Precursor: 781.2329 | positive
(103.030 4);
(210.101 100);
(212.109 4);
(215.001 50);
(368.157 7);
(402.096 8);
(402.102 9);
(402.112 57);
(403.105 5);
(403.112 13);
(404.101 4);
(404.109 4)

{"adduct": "[2M+Na]+", "neutral_mass": "379.1215", "formula": "C18H17N7OS", "fragments": "215.001 C7H4N4NaOS+, 210.101 C11H13N3Na+", "smiles": "O=C(Nc1c[nH]nc1-c1nccs1)N(Cc1ccccc1)Cc1cc[nH]n1", "name": "1-benzyl-1-[(1H-pyrazol-3-yl)methyl]-3-[3-(1,3-thiazol-2-yl)-1H-pyrazol-4-yl]urea", "instrument": "Bruker timsTOF Pro 2", "collision_energy": "60 eV", "ccs": "263.5"}
